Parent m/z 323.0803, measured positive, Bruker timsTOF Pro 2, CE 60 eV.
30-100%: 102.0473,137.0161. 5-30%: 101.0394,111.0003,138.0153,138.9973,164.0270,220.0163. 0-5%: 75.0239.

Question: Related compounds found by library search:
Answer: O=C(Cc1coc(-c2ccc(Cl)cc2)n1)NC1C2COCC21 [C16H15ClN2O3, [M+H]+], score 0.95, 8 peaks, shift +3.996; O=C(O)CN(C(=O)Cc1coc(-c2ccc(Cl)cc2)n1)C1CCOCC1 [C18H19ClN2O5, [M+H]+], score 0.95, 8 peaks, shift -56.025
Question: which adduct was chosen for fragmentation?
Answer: [M+H]+
Question: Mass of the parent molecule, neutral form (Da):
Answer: 322.0720
Question: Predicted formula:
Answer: C15H15ClN2O4
Question: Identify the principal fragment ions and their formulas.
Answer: 220.0163 C11H7ClNO2+; 164.0270 C9H7ClN+; 111.0003 C6H4Cl+
Question: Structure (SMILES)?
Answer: CC(CNC(=O)Cc1coc(-c2ccc(Cl)cc2)n1)C(=O)O
